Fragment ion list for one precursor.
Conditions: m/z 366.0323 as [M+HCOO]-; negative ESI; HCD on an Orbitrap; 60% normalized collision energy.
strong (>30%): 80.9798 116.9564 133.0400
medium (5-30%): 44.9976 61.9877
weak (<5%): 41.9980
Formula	C14H12ClN3O2S
Smiles	O=C(NCCn1cc(-c2ccoc2)cn1)c1ccc(Cl)s1
